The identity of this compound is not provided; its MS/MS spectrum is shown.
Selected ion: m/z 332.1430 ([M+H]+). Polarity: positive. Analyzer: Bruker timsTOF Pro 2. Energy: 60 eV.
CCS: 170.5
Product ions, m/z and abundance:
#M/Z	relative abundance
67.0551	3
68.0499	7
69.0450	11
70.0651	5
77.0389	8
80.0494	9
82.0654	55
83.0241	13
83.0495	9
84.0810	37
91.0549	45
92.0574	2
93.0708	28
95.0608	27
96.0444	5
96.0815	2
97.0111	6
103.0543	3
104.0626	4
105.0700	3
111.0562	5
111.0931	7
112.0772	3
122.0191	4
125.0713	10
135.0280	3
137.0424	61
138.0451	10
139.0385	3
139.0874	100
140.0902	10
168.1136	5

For [M+H]+ the neutral molecule weighs 332.1430 - 1.0073 = 331.1357.
Taking C17H21N3O2S from the 52 candidates at 10 ppm (+0.8 ppm error, RDBE 9).
How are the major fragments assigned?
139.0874 C7H11N2O+, loss of C10H11NOS
137.0424 C8H9S+, loss of C9H13N3O2
95.0608 C5H7N2+, loss of C12H15NO2S
93.0708 C7H9+, loss of C10H13N3O2S
91.0549 C7H7+, loss of C10H15N3O2S
84.0810 C5H10N+, loss of C12H12N2O2S; tetrahydropyridinium (piperidine type)
83.0241 C3H3N2O+, loss of C14H19NOS
82.0654 C5H8N+, loss of C12H14N2O2S
69.0450 C3H5N2+, loss of C14H17NO2S
Everything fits Cc1ccc(SCC(=O)N2CCCC(c3nc(C)no3)C2)cc1, a C17H21N3O2S molecule.
